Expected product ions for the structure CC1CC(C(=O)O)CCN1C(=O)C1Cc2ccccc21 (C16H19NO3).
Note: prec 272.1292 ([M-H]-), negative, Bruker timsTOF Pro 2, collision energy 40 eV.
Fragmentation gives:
115.0548  155 (C9H7-), 130.0418  146 (C9H6O-), 131.0503  271 (C9H7O-), 140.0717  188 (C7H10NO2-), 142.0872  999 (C7H12NO2-), 144.0449  113 (C9H6NO-), 146.0617  49 (C9H8NO-), 157.0661  156 (C11H9O-)
